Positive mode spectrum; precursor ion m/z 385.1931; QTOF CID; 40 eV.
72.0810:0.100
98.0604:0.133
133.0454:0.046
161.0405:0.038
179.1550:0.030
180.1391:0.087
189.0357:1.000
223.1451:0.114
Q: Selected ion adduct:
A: [M+H]+
Q: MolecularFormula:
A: C22H25FN2O3
Q: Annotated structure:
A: O=C(CC1CCN(C(=O)c2occc2-c2ccc(F)cc2)CC1)N1CCCC1
